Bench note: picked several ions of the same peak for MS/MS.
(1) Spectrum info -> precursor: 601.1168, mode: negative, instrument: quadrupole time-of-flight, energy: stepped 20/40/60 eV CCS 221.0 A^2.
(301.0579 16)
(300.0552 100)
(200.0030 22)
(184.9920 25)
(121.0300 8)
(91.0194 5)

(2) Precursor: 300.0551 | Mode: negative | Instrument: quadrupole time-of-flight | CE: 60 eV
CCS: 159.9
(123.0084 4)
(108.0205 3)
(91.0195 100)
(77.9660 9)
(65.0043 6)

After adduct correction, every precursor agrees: 301.0620 from 601.1168 as [2M-H]-; 301.0624 from 300.0551 as [M-H]-.
Formula: C12H15NO6S
Fragments: from the [M-H]- precursor, 108.0205 C6H4O2-; 91.0195 C6H3O-; 77.9660 NO2S-; 65.0043 C4HO-
Smiles: CC(C)C(NS(=O)(=O)c1cccc2c1OCO2)C(=O)O
